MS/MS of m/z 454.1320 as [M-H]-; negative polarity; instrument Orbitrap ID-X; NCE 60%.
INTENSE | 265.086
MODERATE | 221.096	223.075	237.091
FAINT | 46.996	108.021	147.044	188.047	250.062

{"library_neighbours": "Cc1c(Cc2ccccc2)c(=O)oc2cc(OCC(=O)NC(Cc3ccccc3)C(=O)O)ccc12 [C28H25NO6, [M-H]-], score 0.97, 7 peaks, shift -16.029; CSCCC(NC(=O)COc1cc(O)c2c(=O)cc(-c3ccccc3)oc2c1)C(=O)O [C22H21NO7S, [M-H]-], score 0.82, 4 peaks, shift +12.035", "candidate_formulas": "C21H23F2NO8 (+0.2 ppm), C24H25NO6S (-2.2 ppm), C15H27FN5O6PS (-2.4 ppm); 130 CHNOPSFCl formulas within 5 ppm", "formula": "C24H25NO6S", "fragments": "265.086 C17H13O3-, 223.075 C15H11O2-, 221.096 C16H13O-", "groups": "carboxylic acid, amide, thioether, benzene ring", "smiles": "CSCCC(NC(=O)COc1ccc2c(C)c(Cc3ccccc3)c(=O)oc2c1)C(=O)O", "name": "EiM07-17099"}
